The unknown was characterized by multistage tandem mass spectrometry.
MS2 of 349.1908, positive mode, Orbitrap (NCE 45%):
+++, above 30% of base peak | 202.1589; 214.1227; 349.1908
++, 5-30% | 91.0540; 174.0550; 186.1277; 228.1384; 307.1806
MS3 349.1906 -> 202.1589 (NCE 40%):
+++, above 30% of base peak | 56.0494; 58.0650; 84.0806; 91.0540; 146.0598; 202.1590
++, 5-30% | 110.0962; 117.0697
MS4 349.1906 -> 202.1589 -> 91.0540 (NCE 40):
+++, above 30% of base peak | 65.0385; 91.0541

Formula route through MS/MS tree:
C22H25N2O2+ -(C8H5NO2)-> C14H20N+ -(C7H13N)-> C7H7+
Precursor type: [M+H]+
Formula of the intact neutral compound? C22H24N2O2
Assigned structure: C1(N2CCC(Cc3ccccc3)CC2)CC(=O)N(c2ccccc2)C1=O
